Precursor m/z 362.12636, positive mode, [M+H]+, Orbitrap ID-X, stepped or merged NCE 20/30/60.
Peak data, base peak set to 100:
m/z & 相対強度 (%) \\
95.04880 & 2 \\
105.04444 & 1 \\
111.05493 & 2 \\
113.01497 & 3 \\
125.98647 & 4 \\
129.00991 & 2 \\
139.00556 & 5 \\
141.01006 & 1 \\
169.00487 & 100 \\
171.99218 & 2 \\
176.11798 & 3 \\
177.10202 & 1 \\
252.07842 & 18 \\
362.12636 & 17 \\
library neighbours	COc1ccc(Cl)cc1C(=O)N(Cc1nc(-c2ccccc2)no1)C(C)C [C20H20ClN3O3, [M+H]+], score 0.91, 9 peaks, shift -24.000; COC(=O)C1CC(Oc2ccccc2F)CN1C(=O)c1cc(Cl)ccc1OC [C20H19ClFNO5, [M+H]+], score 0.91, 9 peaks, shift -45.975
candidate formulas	C18H20ClN3O3 (-0.7 ppm), C14H24ClF3NO2P (+1.5 ppm), C13H17F2N5O5 (-1.9 ppm), C13H29Cl2N3S2 (+3.0 ppm), C18H23Cl2F2N (+4.2 ppm); 41 CHNOPSFCl formulas within 5 ppm
formula	C18H20ClN3O3
fragments	252.07842 C13H15ClNO2+, 169.00487 C8H6ClO2+, 113.01497 C6H6Cl+
smiles	COc1ccc(Cl)cc1C(=O)N1CCC(COc2ccc(C)nn2)C1
